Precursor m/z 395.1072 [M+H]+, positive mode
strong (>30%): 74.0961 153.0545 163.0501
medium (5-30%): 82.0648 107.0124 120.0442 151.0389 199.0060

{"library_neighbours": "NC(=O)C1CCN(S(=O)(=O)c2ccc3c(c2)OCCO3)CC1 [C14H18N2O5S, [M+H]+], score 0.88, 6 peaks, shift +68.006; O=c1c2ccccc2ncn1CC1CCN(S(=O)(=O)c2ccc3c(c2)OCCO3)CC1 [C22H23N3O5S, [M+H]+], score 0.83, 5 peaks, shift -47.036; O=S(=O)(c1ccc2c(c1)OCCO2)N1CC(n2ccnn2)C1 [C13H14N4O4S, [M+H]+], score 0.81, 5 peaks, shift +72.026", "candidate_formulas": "C18H19FN2O5S (+0.1 ppm), C26H15FO3 (-1.5 ppm), C14H22ClF3O7 (-1.8 ppm), C20H21Cl2FN2O (-4.0 ppm); 95 CHNOPSFCl formulas within 5 ppm", "formula": "C18H19FN2O5S", "name": "2-{[1-(2,3-dihydro-1,4-benzodioxine-6-sulfonyl)pyrrolidin-3-yl]methoxy}-5-fluoropyridine", "smiles": "O=S(=O)(c1ccc2c(c1)OCCO2)N1CCC(COc2ccc(F)cn2)C1", "instrument": "Orbitrap ID-X", "collision_energy": "60% (normalized)"}
